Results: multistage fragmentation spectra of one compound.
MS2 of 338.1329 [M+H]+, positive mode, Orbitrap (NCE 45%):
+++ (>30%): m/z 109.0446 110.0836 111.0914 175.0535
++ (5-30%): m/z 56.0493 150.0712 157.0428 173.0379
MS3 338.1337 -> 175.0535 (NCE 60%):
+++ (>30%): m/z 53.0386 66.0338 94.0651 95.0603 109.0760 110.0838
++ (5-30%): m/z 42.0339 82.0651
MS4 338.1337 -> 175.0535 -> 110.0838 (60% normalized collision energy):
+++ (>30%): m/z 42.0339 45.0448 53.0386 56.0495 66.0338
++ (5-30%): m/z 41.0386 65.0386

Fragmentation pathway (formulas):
C16H21FN3O2S+ -(C10H10FN)-> C6H11N2O2S+ -(HO2S)-> C6H10N2+
Candidate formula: C16H20FN3O2S. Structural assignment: Cn1nc(C)c(S(=O)(=O)N(Cc2ccccc2F)C2CC2)c1C.
